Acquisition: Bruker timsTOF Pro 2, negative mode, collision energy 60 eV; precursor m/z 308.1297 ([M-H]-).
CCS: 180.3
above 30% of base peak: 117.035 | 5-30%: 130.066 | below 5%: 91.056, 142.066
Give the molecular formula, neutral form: C19H19NO3. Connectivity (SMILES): CC1Cc2ccccc2CN1C(=O)Cc1cccc(C(=O)O)c1.
